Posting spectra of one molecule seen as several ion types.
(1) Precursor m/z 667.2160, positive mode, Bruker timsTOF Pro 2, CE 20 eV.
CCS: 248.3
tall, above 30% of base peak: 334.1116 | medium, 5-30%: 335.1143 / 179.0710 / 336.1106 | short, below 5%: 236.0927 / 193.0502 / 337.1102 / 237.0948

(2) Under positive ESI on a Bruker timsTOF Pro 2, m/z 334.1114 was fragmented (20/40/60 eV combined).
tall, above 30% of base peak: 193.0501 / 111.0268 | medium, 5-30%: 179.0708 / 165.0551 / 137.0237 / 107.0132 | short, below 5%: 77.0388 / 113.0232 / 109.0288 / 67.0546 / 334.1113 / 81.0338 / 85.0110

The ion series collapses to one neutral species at 333.1044 from 667.2160 as [2M+H]+; 333.1041 from 334.1114 as [M+H]+.
Formula: C17H19NO4S
Fragments: from the [M+H]+ precursor, 193.0501 C10H9O4+; 179.0708 C10H11O3+; 165.0551 C9H9O3+; 137.0237 C7H5O3+; 111.0268 C6H7S+
Smiles: COc1cc(C(=O)N(C)Cc2sccc2C)cc2c1OCCO2
